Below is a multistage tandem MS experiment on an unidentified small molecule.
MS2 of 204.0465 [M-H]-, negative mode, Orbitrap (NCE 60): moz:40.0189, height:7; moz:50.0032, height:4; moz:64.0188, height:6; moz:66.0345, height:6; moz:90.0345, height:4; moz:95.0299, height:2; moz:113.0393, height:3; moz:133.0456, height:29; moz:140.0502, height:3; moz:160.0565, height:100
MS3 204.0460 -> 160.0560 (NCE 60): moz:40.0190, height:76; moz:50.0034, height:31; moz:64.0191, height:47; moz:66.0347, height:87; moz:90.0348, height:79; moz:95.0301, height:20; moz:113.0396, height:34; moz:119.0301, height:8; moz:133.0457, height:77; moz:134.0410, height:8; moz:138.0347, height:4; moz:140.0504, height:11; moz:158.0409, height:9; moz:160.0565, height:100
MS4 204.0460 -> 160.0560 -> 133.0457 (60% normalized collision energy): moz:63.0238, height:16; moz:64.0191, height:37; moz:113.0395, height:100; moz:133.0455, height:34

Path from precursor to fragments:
C11H7FNO2- -(CO2)-> C10H7FN- -(CHN)-> C9H6F-
1. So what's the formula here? C11H8FNO2
2. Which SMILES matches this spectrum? O=C(O)c1c[nH]cc1-c1ccc(F)cc1
